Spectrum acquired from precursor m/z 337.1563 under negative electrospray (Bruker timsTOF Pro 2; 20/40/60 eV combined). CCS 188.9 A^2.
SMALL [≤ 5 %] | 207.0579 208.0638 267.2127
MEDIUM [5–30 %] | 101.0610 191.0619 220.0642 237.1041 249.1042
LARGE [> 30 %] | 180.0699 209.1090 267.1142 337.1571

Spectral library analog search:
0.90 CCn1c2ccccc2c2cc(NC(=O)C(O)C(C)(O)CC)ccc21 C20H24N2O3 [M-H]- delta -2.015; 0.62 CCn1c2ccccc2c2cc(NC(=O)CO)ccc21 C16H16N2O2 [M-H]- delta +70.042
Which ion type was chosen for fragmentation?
[M-H]-
Formulas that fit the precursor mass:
C11H24FN6O3P (+1.3 ppm), C20H22N2O3 (+1.6 ppm), C8H22F4N8S (+3.4 ppm), C12H26N4O5S (+3.5 ppm), C16H18N8O (+9.5 ppm); 45 CHNOPSFCl formulas within 10 ppm
What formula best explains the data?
C20H22N2O3
Which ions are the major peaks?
267.1142 C16H15N2O2-, 220.0642 C14H8N2O-, 209.1090 C14H13N2-, 180.0699 C12H8N2-, 101.0610 C5H9O2-
Elucidated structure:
CCn1c2ccccc2c2cc(NC(=O)C(O)C3(O)CCC3)ccc21
